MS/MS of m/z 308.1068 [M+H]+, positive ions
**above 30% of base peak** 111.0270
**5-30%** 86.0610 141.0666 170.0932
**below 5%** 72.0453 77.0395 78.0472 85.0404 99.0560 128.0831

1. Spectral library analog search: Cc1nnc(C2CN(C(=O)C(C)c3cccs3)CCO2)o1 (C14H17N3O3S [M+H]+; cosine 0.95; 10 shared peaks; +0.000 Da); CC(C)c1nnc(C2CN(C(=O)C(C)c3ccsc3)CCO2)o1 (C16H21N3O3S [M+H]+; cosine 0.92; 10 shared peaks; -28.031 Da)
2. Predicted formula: C14H17N3O3S
3. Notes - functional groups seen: amide, morpholine, thiophene
4. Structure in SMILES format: Cc1nnc(C2CN(C(=O)C(C)c3ccsc3)CCO2)o1
5. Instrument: Bruker timsTOF Pro 2
6. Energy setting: 40 eV
7. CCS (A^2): 165.0
